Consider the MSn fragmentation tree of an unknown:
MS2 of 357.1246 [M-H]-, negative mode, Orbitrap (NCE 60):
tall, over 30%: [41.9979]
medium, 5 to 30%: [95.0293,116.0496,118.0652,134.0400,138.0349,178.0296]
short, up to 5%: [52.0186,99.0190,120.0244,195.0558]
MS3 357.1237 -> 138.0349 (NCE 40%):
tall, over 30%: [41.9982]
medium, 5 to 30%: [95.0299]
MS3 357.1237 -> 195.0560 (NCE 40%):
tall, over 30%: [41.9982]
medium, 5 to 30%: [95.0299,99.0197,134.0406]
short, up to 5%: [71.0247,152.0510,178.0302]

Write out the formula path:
C19H18FN2O4- -(C9H14FNO4)-> C10H4N-
C19H18FN2O4- -(C7H11FO3)-> C12H7N2O-
{"formula": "C19H19FN2O4", "smiles": "COC(=O)C(Cc1ccccc1)NC(=O)CNC(=O)c1ccc(F)cc1"}
